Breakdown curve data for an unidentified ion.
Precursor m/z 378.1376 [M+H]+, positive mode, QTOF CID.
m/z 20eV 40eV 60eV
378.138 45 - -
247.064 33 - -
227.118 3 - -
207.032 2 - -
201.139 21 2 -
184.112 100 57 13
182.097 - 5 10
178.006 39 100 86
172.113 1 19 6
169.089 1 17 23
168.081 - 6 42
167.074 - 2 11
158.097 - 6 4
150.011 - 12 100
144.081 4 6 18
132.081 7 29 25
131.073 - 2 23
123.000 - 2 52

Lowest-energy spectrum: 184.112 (C13H14N+) on top. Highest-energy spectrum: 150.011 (C8H5ClN+) on top.
FRAGMENTS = 247.064 C13H12ClN2O+; 201.139 C13H17N2+; 184.112 C13H14N+; 182.097 C13H12N+; 178.006 C9H5ClNO+; 172.113 C12H14N+; 169.089 C12H11N+; 168.081 C12H10N+
FORMULA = C22H20ClN3O
SMILES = c1ccc2[nH]c(C(=O)N3CCC(c4cn(C)c5ccccc45)C3)c(Cl)c2c1
